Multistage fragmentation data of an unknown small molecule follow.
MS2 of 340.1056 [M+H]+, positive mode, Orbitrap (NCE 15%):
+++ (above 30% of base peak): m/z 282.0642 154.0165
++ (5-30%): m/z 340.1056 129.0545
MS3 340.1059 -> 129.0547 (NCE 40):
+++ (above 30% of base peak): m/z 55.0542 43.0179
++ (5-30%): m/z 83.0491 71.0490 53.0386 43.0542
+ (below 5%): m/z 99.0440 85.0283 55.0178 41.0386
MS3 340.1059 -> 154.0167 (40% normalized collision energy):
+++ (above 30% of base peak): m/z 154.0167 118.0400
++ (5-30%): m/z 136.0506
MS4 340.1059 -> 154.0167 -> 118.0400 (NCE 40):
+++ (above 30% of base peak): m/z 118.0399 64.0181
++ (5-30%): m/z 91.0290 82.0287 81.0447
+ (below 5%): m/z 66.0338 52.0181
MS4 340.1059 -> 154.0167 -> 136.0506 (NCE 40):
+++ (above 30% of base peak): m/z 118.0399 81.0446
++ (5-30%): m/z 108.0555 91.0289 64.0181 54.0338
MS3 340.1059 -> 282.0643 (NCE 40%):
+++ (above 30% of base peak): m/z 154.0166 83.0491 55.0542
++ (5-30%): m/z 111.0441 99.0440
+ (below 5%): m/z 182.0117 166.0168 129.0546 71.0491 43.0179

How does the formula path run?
C15H19ClN3O4+ -(C9H10ClN3O)-> C6H9O3+
C15H19ClN3O4+ -(C9H14O4)-> C6H5ClN3+ -(ClH)-> C6H4N3+
C15H19ClN3O4+ -(C3H6O)-> C12H13ClN3O3+
FORMULA	C15H18ClN3O4
SMILES	CC1(C)OC2C(n3ccc4c(Cl)ncnc43)OC(CO)C2(C)O1
